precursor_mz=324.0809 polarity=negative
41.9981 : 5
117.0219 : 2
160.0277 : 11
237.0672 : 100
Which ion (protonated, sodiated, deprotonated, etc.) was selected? [M-H]-. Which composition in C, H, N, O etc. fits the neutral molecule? C17H15N3O2S. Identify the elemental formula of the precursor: C17H14N3O2S-. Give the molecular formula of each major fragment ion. 41.9981 CNO-. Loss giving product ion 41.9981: C16H14N2OS. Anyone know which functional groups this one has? amide, benzene ring. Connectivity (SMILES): CCc1nnc(NC(=O)c2ccc(Oc3ccccc3)cc2)s1. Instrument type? Orbitrap ID-X. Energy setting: NCE 60%.
